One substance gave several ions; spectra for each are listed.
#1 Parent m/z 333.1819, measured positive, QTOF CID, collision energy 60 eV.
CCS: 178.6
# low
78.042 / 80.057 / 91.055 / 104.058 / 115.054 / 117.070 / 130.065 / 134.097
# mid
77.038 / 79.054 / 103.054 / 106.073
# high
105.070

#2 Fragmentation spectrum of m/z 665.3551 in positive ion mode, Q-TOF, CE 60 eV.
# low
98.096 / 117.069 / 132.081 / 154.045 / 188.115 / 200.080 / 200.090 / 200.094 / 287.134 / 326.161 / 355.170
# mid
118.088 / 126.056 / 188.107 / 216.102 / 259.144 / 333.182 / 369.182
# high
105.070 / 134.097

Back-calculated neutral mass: 332.1746 from 333.1819 as [M+H]+; 332.1739 from 665.3551 as [2M+H]+.
1. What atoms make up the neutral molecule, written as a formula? C18H24N2O4
2. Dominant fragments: from the [2M+H]+ precursor, 333.182 C18H25N2O4+; 259.144 C15H19N2O2+; 134.097 C9H12N+; 126.056 C6H8NO2+; 105.070 C8H9+
3. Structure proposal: CCOC(=O)C(C)NC(=O)C1CC(=O)N(CCc2ccccc2)C1
4. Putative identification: ethyl 2-{[5-oxo-1-(2-phenylethyl)pyrrolidin-3-yl]formamido}propanoate
